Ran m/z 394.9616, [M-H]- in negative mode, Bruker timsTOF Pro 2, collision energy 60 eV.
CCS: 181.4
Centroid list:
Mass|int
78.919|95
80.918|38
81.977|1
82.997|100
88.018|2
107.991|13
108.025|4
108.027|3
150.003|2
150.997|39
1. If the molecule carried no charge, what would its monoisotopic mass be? 395.9692
2. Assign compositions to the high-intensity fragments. 150.997 C6H3N2OS-; 82.997 C4H3S-; 78.919 Br-
3. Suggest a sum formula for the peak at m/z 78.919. Br-
4. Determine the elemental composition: C14H10BrFN4O2S
5. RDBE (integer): 11
6. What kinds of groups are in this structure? urea, benzene ring, thiophene, aryl fluoride, aryl bromide
7. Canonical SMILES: O=C(NCc1noc(-c2cccs2)n1)Nc1ccc(F)cc1Br
